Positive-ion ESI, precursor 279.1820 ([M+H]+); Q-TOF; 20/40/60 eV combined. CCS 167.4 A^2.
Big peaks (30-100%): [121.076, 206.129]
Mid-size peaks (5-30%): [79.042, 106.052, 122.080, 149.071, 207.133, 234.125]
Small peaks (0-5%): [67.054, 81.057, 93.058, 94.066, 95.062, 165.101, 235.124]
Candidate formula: C14H22N4O2. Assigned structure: CN(C)C(=O)C(C)(C)NC(=O)c1cc(N(C)C)ccn1.
